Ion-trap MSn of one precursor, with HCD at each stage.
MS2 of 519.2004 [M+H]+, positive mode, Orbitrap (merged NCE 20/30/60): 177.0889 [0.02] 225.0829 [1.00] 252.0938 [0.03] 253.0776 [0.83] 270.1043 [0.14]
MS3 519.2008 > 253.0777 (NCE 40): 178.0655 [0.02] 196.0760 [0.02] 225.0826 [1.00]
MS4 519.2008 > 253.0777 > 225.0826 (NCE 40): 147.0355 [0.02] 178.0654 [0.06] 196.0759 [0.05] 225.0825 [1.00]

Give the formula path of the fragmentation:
C26H27F4N4O3+ -(C11H17F3N2O2)-> C15H10FN2O+ -(CO)-> C14H10FN2+
Candidate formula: C26H26F4N4O3. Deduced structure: N1=C(c2ccccc2)c2cccc(F)c2NC(=O)C1NC(=O)C(CCC(F)(F)F)C(CC1CC1)C(N)=O.
